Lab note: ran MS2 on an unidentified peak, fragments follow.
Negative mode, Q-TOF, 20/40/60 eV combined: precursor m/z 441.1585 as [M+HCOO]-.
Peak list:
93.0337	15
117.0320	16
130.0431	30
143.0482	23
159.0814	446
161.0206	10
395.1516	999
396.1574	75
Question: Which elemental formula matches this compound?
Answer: C23H25ClN2O2
Question: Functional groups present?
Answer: amide, aniline nitrogen, benzene ring, pyrrolidine, aryl chloride
Question: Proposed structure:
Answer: C(NC(=O)C1CC12CCOc1ccccc12)C1CCN(c2ccccc2Cl)C1
